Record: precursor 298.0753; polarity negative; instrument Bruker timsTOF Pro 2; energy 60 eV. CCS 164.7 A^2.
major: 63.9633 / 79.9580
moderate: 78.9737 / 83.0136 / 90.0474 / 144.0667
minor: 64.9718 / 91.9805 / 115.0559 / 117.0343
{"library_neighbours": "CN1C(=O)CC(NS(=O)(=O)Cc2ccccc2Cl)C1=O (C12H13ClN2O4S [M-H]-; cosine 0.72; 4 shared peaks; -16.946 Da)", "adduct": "[M-H]-", "formula": "C13H17NO5S", "fragments": "79.9580 O3S-, 78.9737 HNO2S-, 63.9633 O2S-", "smiles": "c1ccccc1CS(=O)(=O)N1CCOC(CC(=O)O)C1"}
